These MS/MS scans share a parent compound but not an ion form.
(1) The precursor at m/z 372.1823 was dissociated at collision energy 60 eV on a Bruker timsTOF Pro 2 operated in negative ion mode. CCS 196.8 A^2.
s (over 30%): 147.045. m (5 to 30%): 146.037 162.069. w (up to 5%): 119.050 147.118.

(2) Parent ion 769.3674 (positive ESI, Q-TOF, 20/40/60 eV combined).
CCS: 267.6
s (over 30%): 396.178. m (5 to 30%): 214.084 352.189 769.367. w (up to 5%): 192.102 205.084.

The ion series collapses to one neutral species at 373.1896 from 372.1823 as [M-H]-, 373.1891 from 769.3674 as [2M+Na]+.
Q: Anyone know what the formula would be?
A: C21H27NO5
Q: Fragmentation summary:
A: from the [2M+Na]+ precursor, 396.178 C21H27NNaO5+, 352.189 C20H27NNaO3+, 214.084 C11H13NNaO2+, 205.084 C10H14NaO3+
Q: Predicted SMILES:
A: C1(CC(=O)O)c2cc(OC)c(OC)cc2CCN1C(=O)CC1C=CCCC1
